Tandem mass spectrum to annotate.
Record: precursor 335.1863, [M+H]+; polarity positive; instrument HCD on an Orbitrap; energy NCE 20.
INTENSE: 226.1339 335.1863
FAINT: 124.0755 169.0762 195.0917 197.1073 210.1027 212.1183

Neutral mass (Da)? 334.1794
What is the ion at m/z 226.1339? C14H16N3+
What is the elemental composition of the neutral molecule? C20H22N4O
Which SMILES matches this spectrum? c1cnc2nc(C3CCN(Cc4cc(C5CC5)on4)CC3)ccc2c1
